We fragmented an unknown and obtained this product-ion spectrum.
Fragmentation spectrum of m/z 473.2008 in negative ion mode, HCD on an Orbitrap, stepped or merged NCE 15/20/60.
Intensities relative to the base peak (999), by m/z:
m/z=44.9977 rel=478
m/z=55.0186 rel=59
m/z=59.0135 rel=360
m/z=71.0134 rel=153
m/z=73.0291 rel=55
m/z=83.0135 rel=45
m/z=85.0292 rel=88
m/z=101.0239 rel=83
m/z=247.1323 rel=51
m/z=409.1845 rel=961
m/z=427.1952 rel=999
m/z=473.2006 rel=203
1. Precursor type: [M+HCOO]-
2. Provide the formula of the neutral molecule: C21H32O9
3. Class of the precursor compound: Terpene lactones
4. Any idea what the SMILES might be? C=C1C(=O)OC2CC(C)=C(C(C)CCCOC3OC(CO)C(O)C(O)C3O)C(O)C12
